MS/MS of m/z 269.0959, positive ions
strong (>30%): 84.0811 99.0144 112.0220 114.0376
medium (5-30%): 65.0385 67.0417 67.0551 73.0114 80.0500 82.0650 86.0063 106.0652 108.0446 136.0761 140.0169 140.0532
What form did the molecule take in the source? [M+H]+
Deduce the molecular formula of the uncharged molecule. C12H16N2O3S
What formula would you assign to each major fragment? 114.0376 C5H8NS+; 112.0220 C5H6NS+; 99.0144 C4H5NS+; 86.0063 C3H4NS+; 84.0811 C5H10N+
Molecular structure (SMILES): CCc1ncc(C(=O)N2CCCC(C(=O)O)C2)s1
MS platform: Bruker timsTOF Pro 2
Which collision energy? 60 eV
Collision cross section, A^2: 159.7
